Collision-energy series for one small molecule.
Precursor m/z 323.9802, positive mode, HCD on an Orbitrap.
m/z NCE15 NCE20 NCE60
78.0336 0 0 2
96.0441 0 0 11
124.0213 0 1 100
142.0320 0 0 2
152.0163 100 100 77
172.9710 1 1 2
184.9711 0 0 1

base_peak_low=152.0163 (C7H6NOS+); base_peak_high=124.0213 (C6H6NS+)
- Ionized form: [M+H]+
- Identify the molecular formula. C12H10BrN3OS
- Putative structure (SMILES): O=C(CSc1ccccn1)Nc1ccc(Br)cn1
